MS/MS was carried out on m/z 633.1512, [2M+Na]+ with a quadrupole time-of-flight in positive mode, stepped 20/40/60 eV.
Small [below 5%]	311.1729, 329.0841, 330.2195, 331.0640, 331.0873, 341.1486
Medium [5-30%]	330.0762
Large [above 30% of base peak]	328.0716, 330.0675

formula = C16H16ClNO3
